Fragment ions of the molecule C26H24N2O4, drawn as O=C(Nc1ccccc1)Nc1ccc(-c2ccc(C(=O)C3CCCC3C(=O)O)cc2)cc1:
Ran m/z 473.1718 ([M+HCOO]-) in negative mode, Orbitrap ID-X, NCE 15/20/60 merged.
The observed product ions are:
big peaks [over 30%]	264.1390, 308.1283, 427.1650
mid-size peaks [5 to 30%]	168.0820, 290.1183, 383.1752
